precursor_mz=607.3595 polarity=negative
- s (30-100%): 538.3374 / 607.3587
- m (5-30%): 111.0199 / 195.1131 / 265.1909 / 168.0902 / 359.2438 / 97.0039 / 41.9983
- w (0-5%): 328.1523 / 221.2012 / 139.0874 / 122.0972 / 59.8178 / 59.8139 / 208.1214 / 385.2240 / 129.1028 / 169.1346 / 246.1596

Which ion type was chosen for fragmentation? [M-H]-
Neutral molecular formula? C33H48N6O5
Label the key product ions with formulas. 538.3374 C30H44N5O4-; 195.1131 C10H15N2O2-; 111.0199 C4H3N2O2-
Characteristic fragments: 41.9983 = cyanate
Structure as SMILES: c1cc(C(=O)NC(CC2CCCCC2)C(=O)NC(C(=O)NCc2cccc(C(=O)N3CCC(CN)CC3)c2)C(C)CC)on1
Instrument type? Orbitrap ID-X, MSn scans merged into one pseudo-MS2
Which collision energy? merged NCE 20/30/40/60
